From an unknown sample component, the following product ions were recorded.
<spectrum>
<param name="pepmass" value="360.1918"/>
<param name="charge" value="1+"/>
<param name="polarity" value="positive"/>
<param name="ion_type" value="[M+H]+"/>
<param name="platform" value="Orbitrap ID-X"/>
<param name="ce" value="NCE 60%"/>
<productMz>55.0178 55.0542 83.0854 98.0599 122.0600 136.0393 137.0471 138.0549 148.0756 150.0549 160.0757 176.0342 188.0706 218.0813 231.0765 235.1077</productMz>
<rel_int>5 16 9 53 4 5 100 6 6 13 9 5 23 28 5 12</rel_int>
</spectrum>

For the [M+H]+ case the neutral comes to 360.1918 - 1.0073 = 359.1845 Da.
Of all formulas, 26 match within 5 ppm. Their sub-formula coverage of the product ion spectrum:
C19H25N3O4 0.0 ppm, 100%
C10H27FN7O4P -0.3 ppm, 84%
C14H26ClN7O2 +2.4 ppm, 88%
Highest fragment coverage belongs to C19H25N3O4, which deviates by 0.0 ppm and has RDBE 9.
Key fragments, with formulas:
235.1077 C12H15N2O3+, loss of C7H11NO
218.0813 C12H12NO3+, loss of C7H14N2O
188.0706 C11H10NO2+, loss of C8H16N2O2
160.0757 C10H10NO+, loss of C9H16N2O3
150.0549 C8H8NO2+, loss of C11H18N2O2
137.0471 C7H7NO2+, loss of C12H19N2O2
98.0599 C5H8NO+, loss of C14H18N2O3
83.0854 C6H11+, loss of C13H15N3O4
55.0542 C4H7+, loss of C15H19N3O4
Annotated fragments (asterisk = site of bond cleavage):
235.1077 *NCC1CC(=O)N(c2ccc3c(c2)OCO3)C1
218.0813 *CC1CC(=O)N(c2ccc3c(c2)OCO3)C1
150.0549 *CN(*)c1ccc2c(c1)OCO2
137.0471 *N(*)c1ccc2c(c1)OCO2
It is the C19H25N3O4 compound drawn as O=C(NCC1CC(=O)N(c2ccc3c(c2)OCO3)C1)NC1CCCCC1.
